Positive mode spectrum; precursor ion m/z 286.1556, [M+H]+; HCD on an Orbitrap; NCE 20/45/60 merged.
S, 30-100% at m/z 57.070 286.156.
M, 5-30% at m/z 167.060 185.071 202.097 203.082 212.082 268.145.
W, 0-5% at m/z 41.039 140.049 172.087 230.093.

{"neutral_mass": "285.1477", "precursor_ion": "C16H20N3O2+", "fragments": "268.145 C16H18N3O+, 230.093 C12H12N3O2+, 212.082 C12H10N3O+, 202.097 C11H12N3O+, 185.071 C11H9N2O+, 167.060 C11H7N2+, 57.070 C4H9+", "neutral_losses": "H2O (water) to 268.145; C4H8 (butene) to 230.093", "diagnostic_ions": "57.070 = butyl cation", "formula": "C16H19N3O2", "rdbe": "9", "groups": "amide, alcohol, pyridine", "smiles": "CC(C)(C)C(=O)Nc1ccc(-c2cc(CO)ccn2)cn1", "name": "N-[4-(hydroxymethyl)-[2,3'-bipyridin]-6'-yl]-2,2-dimethylpropanamide"}
